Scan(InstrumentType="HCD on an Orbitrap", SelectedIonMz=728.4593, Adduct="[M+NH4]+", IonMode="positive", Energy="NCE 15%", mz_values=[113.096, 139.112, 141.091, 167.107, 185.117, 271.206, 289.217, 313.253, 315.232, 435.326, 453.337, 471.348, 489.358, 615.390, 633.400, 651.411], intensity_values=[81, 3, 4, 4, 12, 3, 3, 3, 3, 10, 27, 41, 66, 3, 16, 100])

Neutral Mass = 710.4241
Formula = C38H62O12
Groups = ester, ketone, alcohol, glycoside, steroid-type tetracycle
Smiles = CC(=O)OC1CC2(C)C3CC=C4C(CC(OC5OC(CO)C(O)C(O)C5O)C(O)C4(C)C)C3(C)CCC2(C)C1C(C)(O)C(=O)CCC(C)(C)O
